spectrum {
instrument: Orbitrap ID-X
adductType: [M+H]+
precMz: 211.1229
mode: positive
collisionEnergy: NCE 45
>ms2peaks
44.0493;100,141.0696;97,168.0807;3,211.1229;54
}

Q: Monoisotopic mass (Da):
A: 210.1157
Q: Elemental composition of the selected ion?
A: C14H15N2+
Q: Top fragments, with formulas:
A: 141.0696 C11H9+; 44.0493 C2H6N+
Q: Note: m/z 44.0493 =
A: C2H6N+
Q: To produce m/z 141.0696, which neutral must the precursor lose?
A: C3H6N2
Q: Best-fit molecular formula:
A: C14H14N2
Q: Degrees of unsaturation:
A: 9
Q: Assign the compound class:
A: Benzenoids > Naphthalenes
Q: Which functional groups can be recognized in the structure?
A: benzene ring
Q: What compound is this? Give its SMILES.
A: c1ccc2c(CC3=NCCN3)cccc2c1
Q: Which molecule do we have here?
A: naphazoline
